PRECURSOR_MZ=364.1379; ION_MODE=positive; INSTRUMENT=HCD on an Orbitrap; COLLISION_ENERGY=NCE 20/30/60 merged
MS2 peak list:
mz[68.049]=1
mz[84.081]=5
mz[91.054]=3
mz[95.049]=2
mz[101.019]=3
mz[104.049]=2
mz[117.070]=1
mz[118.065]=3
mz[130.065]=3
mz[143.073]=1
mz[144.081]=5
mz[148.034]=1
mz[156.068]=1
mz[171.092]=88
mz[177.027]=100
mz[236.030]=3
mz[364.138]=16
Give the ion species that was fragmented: [M+H]+. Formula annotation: C17H16F3N5O. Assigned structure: FC(F)(F)c1nn(C)cc1C(=O)NCCc1ccn(-c2ccccc2)n1.
